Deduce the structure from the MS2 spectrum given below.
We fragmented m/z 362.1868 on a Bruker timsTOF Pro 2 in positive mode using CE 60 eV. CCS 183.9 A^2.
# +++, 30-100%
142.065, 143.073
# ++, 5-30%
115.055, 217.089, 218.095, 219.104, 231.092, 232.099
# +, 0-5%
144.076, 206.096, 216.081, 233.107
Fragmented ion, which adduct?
[M+H]+
Monoisotopic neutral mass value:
361.1790
Major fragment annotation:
218.095 C16H12N+, 143.073 C10H9N+, 142.065 C10H8N+
Anyone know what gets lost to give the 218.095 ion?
C6H12N2O2
Chemical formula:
C22H23N3O2
So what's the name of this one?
1-(3-{[(quinolin-3-yl)methyl]amino}benzoyl)piperidin-3-ol
Assigned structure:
c1(CNc2cccc(C(=O)N3CCCC(O)C3)c2)cnc2ccccc2c1
